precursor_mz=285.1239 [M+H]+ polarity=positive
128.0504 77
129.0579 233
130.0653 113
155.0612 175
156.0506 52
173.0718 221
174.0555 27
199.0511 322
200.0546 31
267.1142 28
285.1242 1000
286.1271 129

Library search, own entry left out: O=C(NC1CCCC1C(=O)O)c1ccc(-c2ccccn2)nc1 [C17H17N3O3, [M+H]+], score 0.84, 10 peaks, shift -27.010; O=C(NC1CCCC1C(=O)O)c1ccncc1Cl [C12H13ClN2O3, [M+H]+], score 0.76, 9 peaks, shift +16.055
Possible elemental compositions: C8H18ClFN6O2 (+0.9 ppm), C16H16N2O3 (+1.9 ppm), C11H22FO5P (-8.0 ppm), C13H20N2O3S (-10.0 ppm); 32 CHNOPSFCl formulas within 10 ppm
Molecular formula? C16H16N2O3
Structural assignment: c1cc2ncccc2cc1C(=O)NC1CCCC1C(=O)O
Instrument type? Bruker timsTOF Pro 2
Energy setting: 20/40/60 eV combined
CCS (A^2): 170.9
